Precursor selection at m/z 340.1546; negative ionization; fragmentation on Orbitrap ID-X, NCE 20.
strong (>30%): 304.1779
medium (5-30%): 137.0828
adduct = [M+Cl]-
formula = C15H23N5O2
fragments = 304.1779 C15H22N5O2-; 137.0828 C6H9N4-
rdbe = 7
groups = amide; pyrrolidine
smiles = C1CCCC(NC(C)=O)(C(=O)N2CCC(c3ncn[nH]3)C2)C1
